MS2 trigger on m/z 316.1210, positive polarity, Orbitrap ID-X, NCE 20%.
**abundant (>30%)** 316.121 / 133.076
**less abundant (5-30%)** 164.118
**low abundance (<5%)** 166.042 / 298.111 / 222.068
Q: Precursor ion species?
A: [M+H]+
Q: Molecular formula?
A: C17H18ClN3O
Q: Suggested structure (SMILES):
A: CN(C(=O)Cc1ccccc1Cl)C1CN(c2ccccn2)C1
